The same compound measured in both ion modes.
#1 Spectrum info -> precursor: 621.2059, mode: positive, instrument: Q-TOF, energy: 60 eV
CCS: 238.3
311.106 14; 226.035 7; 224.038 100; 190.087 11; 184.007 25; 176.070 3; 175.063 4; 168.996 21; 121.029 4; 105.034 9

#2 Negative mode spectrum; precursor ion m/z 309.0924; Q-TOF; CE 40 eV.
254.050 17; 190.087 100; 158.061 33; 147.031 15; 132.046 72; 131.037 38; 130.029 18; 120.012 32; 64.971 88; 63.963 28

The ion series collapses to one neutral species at 310.0993 from 621.2059 as [2M+H]+; 310.0997 from 309.0924 as [M-H]-.
Formula	C14H18N2O4S
Fragments	from the [M-H]- precursor, 190.087 C11H12NO2-; 158.061 C10H8NO-; 132.046 C8H6NO-; 120.012 C3H6NO2S-; 64.971 HO2S-
Name	3-(3-methoxyazetidine-1-carbonyl)-N-(prop-2-en-1-yl)benzene-1-sulfonamide
Smiles	C1C(OC)CN1C(=O)c1cccc(S(=O)(=O)NCC=C)c1
